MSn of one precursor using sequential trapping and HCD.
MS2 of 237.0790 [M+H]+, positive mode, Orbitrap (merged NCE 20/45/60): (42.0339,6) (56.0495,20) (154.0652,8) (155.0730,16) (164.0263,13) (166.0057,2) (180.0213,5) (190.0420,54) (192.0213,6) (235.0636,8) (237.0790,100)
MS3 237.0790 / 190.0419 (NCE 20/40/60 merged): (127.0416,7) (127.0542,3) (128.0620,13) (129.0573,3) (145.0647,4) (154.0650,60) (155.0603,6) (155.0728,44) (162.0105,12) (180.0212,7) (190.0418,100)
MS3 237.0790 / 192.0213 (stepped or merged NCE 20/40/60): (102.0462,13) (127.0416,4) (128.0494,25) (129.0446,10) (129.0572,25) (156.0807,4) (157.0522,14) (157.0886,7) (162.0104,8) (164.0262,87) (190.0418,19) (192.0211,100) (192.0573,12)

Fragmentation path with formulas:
C12H14ClN2O+, minus CH5NO gives C11H9ClN+
C12H14ClN2O+, minus C2H7N gives C10H7ClNO+
{"formula": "C12H13ClN2O", "smiles": "O=C1Nc2cc(Cl)ccc2C12CCNCC2"}
